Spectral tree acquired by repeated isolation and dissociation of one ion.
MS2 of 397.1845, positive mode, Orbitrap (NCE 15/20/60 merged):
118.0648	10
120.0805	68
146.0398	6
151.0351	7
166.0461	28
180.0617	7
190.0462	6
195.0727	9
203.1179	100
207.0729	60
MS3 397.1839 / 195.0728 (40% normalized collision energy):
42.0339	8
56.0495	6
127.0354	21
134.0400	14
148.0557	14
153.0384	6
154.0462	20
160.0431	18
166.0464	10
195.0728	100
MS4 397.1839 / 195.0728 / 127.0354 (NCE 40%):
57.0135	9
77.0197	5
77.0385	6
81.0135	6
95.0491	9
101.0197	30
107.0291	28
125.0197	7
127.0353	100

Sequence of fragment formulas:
C22H23F2N4O+, minus C12H14N2O gives C10H9F2N2+
{"adduct": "[M+H]+", "formula": "C22H22F2N4O", "smiles": "Cn1cc(CNc2cccc(CN3CCCC3=O)c2)c(-c2cc(F)ccc2F)n1"}
